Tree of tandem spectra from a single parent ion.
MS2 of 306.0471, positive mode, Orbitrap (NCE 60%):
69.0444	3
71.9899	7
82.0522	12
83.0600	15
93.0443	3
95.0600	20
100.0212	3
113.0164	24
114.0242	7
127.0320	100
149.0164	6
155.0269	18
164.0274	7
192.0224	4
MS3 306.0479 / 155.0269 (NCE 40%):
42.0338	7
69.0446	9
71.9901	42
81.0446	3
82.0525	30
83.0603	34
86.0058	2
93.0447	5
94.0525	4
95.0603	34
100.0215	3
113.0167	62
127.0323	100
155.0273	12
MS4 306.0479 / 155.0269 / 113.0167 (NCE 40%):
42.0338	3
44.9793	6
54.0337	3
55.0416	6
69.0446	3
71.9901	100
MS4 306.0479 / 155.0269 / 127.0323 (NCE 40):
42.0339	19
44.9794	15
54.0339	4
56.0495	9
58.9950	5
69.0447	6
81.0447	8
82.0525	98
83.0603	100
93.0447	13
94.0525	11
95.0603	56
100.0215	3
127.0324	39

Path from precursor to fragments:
C12H12N5OS2+, minus C6H5N3S gives C6H7N2OS+, minus C2H2O gives C4H5N2S+
C12H12N5OS2+, minus C6H5N3S gives C6H7N2OS+, minus CO gives C5H7N2S+
1. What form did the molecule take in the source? [M+H]+
2. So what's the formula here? C12H11N5OS2
3. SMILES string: Cn1ccnc1SCC(=O)Nc1cccc2nsnc12
4. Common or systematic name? N-(2,1,3-benzothiadiazol-4-yl)-2-[(1-methyl-1H-imidazol-2-yl)sulfanyl]acetamide
